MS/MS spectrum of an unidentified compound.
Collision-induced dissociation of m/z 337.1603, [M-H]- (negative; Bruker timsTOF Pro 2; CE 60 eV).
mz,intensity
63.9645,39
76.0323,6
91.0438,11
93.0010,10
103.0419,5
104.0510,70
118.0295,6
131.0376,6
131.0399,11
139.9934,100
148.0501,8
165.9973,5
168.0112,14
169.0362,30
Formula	C17H26N2O3S
Groups	amide, sulfone, aniline nitrogen, benzene ring, long alkyl chain
Smiles	CCS(=O)(=O)c1ccc(NCC(=O)N2CCCCCCC2)cc1
